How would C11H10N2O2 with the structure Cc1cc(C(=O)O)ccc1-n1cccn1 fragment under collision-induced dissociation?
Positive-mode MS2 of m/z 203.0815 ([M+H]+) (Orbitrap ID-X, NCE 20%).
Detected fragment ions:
[203.082, 100]|[159.092, 11]|[132.081, 3]
